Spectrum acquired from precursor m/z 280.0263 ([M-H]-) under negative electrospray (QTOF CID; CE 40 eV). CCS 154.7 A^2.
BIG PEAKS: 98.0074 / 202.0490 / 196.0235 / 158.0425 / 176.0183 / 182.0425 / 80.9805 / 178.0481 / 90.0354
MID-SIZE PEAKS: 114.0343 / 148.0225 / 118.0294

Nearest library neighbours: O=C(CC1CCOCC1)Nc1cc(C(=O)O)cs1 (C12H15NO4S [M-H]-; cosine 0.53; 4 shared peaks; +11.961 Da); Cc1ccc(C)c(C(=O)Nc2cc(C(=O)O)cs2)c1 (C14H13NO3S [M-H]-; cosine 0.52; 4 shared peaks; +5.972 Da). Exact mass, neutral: 281.0333. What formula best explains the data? C10H10F3NO3S. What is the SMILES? c1c(C(=O)O)csc1NC(=O)CC(C)C(F)(F)F.
